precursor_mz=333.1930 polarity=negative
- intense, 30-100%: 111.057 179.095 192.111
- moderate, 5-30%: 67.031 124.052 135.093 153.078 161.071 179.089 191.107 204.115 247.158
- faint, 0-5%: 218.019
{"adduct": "[M-H]-", "formula": "C17H26N4O3", "precursor_ion": "C17H25N4O3-", "fragments": "179.095 C8H11N4O-; 111.057 C5H7N2O-; 67.031 C3H3N2-", "rdbe": "7", "smiles": "CC(CC(=O)O)N1CCN(C(=O)c2ccnn2C2CCCC2)CC1", "instrument": "Bruker timsTOF Pro 2", "collision_energy": "40 eV", "ccs": "192.1"}
